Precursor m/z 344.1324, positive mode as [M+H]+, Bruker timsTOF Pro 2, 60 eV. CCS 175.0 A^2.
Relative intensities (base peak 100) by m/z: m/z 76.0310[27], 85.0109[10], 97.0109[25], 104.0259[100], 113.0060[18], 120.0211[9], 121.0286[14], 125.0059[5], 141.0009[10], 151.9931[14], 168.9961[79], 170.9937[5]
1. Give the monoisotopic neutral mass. 343.1242
2. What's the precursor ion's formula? C19H22NO3S+
3. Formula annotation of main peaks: 168.9961 C7H5O3S+; 151.9931 C7H4O2S+; 141.0009 C6H5O2S+; 125.0059 C6H5OS+; 113.0060 C5H5OS+; 104.0259 C7H4O+; 97.0109 C5H5S+; 76.0310 C6H4+
4. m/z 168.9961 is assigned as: C7H5O3S+
5. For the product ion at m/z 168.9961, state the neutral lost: C12H17N
6. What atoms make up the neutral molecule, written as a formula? C19H21NO3S
7. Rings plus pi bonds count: 10
8. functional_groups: amide, benzene ring
9. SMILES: CC1CN(C(=O)c2ccccc2S(=O)(=O)C(C)C)c2ccccc21
